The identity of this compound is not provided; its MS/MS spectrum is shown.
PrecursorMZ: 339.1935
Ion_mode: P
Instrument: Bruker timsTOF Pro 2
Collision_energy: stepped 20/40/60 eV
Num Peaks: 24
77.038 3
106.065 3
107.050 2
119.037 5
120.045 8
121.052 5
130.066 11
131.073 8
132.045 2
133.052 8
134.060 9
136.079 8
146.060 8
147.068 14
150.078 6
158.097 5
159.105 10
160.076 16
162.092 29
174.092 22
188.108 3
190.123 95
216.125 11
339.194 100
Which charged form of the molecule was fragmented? [M+H]+
What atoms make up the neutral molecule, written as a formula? C18H22N6O
Suggested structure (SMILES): COc1ccccc1N1CCCC(Nc2ccc3nnc(C)n3n2)C1
